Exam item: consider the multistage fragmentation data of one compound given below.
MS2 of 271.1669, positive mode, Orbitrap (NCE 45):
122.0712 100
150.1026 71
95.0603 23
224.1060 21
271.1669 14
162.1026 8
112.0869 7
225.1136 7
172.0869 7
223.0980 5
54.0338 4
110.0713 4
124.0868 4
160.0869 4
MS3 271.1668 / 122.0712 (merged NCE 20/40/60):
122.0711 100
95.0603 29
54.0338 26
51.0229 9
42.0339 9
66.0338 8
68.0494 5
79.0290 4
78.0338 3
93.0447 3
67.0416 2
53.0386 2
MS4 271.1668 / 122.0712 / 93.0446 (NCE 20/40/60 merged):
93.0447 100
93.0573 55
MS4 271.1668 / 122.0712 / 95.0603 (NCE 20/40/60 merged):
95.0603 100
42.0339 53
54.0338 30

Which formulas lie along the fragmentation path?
C14H19N6+, minus C8H11N3 gives C6H8N3+, minus CH3N gives C5H5N2+
C14H19N6+, minus C8H11N3 gives C6H8N3+, minus CHN gives C5H7N2+
Which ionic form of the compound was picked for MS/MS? [M+H]+. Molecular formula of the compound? C14H18N6. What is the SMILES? Cn1nc(N)c2c1CN(c1ncnc3c1CCCC3)C2.
